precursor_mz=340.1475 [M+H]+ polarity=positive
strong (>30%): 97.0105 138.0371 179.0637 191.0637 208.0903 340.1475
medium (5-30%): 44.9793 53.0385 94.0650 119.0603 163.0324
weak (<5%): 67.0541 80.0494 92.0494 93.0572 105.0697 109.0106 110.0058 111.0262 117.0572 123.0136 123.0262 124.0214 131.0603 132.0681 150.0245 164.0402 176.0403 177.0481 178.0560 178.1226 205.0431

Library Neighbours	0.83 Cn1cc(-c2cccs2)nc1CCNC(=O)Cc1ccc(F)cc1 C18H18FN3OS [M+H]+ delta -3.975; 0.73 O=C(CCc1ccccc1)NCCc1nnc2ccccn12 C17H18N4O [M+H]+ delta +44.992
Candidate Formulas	C9H19F2N9OS (+0.3 ppm), C19H21N3OS (-0.9 ppm), C15H24ClF2NO3 (-3.1 ppm); 24 CHNOPSFCl formulas within 5 ppm
Formula	C19H21N3OS
Precursor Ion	C19H22N3OS+
Fragments	208.0903 C10H14N3S+; 191.0637 C10H11N2S+; 179.0637 C9H11N2S+; 163.0324 C8H7N2S+; 94.0650 C6H8N+
Smiles	Cn1cc(-c2cccs2)nc1CCNC(=O)CCc1ccccc1
Instrument	Orbitrap ID-X, MSn scans merged into one pseudo-MS2
Collision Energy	merged NCE 20/30/40/45/60
